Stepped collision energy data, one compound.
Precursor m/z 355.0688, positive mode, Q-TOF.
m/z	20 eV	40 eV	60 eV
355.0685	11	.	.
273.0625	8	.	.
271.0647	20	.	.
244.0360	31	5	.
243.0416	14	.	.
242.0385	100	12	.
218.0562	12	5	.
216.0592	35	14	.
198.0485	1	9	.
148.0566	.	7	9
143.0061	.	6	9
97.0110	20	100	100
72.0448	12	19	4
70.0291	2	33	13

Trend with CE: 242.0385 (C11H10ClFNO2+) dominant early, 97.0110 (C5H5S+) dominant late.
1. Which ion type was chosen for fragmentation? [M+H]+
2. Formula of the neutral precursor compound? C16H16ClFN2O2S
3. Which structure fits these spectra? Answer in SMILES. O=C(NCc1cccs1)N1CCOC(c2ccc(F)c(Cl)c2)C1
